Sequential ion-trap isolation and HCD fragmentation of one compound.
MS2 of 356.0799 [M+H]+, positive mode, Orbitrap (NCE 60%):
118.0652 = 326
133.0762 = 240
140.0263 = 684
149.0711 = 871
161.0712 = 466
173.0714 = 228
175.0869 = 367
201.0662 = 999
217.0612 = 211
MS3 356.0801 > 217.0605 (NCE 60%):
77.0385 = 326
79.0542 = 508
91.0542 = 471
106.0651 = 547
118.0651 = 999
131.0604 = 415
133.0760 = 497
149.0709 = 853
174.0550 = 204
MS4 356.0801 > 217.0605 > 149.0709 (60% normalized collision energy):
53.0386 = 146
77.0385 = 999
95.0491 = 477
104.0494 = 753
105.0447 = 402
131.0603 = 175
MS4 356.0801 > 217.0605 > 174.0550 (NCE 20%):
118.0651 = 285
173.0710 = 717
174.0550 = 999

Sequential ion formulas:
C18H15ClN3O3+ -(C7H6ClN)-> C11H9N2O3+ -(C3O2)-> C8H9N2O+
C18H15ClN3O3+ -(C7H6ClN)-> C11H9N2O3+ -(CHNO)-> C10H8NO2+
Q: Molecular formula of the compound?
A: C18H14ClN3O3
Q: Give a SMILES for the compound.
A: Cc1cc(C)c2c3c(oc2n1)C(=O)N(c1cccc(Cl)c1)CC(=O)N3
